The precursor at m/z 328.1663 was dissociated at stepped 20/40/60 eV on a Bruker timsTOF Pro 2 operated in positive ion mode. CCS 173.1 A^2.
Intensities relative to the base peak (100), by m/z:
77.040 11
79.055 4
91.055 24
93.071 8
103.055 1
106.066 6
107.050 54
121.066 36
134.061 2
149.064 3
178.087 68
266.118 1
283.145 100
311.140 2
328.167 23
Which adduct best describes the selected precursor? [M+H]+
Theoretical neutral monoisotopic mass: 327.1583
Which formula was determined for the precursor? C18H22N3O3+
Formula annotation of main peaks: 283.145 C17H19N2O2+; 178.087 C10H12NO2+; 121.066 C8H9O+; 107.050 C7H7O+; 106.066 C7H8N+; 93.071 C7H9+; 91.055 C7H7+; 77.040 C6H5+
Peak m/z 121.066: C8H9O+
What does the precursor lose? CH3NO (formamide (or NH3 + CO)) to 283.145
Diagnostic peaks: 91.055 = benzyl/tropylium; 77.040 = phenyl
Which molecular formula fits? C18H21N3O3
double_bond_equivalents: 10
Functional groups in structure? amide; secondary amine; benzene ring
Structure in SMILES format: CNC(=O)COc1cccc(CNC(C(N)=O)c2ccccc2)c1
